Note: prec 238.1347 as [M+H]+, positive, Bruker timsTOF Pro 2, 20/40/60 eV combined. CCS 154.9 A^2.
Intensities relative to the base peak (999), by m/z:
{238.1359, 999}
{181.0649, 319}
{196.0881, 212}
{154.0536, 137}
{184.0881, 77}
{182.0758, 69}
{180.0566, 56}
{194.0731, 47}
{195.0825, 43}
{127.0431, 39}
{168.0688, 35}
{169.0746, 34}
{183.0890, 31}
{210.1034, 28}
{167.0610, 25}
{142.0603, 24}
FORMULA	C15H15N3
RDBE	10
SMILES	Cc1cccc2c(N3CCCC3)c(C#N)cnc12
